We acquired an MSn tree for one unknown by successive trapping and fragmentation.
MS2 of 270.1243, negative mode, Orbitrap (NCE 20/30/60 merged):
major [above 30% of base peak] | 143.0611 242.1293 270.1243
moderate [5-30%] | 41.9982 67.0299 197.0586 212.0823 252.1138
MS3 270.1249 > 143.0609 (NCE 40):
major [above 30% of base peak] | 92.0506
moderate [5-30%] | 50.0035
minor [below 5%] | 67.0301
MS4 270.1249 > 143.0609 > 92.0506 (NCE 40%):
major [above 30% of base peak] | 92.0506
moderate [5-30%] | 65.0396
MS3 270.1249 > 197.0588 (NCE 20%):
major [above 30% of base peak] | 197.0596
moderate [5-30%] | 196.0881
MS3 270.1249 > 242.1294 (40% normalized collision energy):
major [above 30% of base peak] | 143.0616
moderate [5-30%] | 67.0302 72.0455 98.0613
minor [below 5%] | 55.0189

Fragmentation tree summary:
C15H16N3O2- -(C6H9NO2)-> C9H7N2- -(C3HN)-> C6H6N-
C15H16N3O2- -(C4H9O)-> C11H7N3O-
C15H16N3O2- -(CO)-> C14H16N3O-
{"adduct": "[M-H]-", "formula": "C15H17N3O2", "smiles": "CC(NC(=O)C1(O)CC1)c1ccc(-n2ccnc2)cc1"}
